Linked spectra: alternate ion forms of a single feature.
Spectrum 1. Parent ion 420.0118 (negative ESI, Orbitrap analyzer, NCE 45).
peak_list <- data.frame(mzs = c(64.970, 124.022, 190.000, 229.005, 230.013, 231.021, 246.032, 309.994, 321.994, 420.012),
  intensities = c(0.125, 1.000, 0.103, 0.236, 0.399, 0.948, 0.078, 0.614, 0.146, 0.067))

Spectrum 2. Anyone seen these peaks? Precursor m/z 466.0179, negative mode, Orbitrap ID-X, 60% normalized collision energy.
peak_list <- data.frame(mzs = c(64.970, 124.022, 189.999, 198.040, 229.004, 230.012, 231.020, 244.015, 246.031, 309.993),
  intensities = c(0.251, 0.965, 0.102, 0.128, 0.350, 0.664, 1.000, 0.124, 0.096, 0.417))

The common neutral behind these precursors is 421.0191 from 420.0118 as [M-H]-, 421.0197 from 466.0179 as [M+HCOO]-.
FORMULA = C15H14F3N3O2S3
FRAGMENTS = from the [M-H]- precursor, 321.994 C10H7F3N3O2S2-, 309.994 C9H7F3N3O2S2-, 231.021 C9H6F3N2S-, 229.005 C9H4F3N2S-, 124.022 C6H6NS-
SMILES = Cc1sc(-c2cc(C(F)(F)F)[nH]n2)cc1S(=O)(=O)NCCc1cccs1
NAME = 2-METHYL-N-[2-(THIOPHEN-2-YL)ETHYL]-5-[5-(TRIFLUOROMETHYL)-1H-PYRAZOL-3-YL]THIOPHENE-3-SULFONAMIDE
